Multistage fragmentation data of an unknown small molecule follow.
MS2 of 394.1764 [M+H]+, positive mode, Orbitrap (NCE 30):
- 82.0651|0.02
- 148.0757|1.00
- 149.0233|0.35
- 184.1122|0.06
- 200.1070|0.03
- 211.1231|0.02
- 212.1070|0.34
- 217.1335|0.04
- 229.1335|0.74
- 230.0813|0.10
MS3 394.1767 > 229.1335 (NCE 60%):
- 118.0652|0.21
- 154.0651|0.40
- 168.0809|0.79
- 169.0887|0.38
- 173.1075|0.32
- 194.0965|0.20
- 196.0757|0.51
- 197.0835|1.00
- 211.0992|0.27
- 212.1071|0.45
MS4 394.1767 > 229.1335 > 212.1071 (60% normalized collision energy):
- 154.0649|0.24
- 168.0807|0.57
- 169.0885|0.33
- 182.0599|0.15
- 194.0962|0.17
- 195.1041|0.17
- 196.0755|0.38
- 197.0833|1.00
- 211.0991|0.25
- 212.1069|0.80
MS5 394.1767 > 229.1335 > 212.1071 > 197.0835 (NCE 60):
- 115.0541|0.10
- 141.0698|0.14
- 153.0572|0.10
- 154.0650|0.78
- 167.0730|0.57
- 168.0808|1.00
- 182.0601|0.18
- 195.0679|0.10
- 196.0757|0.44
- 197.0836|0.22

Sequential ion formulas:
C22H24N3O4+ -(C8H7NO3)-> C14H17N2O+ -(H3N)-> C14H14NO+ -(CH3)-> C13H11NO+
FORMULA	C22H23N3O4
CLASS	Piperidines / N-acylpiperidines
SMILES	Cc1ccc2c(c1)C(=O)NC1(CCN(C(=O)c3ccc4c(c3)OCO4)CC1)N2C
